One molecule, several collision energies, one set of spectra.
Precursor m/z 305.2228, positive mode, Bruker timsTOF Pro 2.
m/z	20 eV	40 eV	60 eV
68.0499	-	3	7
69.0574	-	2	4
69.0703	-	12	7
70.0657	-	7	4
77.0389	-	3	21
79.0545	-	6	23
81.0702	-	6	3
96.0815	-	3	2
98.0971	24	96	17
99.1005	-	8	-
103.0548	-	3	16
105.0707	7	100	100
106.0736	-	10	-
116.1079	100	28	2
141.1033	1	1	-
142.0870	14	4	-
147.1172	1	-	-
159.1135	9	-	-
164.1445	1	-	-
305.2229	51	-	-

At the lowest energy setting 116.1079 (C6H14NO+) is the base peak; at the highest, 105.0707 (C8H9+) is.
Question: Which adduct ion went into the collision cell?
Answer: [M+H]+
Question: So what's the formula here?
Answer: C18H28N2O2
Question: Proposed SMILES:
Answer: CCC(Cc1ccc(C)cc1)NC(=O)N1CCC(C(C)O)C1
